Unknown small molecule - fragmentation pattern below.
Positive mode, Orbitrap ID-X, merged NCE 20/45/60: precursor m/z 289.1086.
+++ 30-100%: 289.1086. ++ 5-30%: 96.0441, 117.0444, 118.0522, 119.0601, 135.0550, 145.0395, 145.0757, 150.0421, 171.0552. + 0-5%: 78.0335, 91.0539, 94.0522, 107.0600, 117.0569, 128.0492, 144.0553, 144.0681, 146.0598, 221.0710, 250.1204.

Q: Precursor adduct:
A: [M+H]+
Q: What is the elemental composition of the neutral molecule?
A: C17H12N4O
Q: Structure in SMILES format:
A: O=C(Nc1cnc2ccccc2c1)c1ccc2nccn2c1
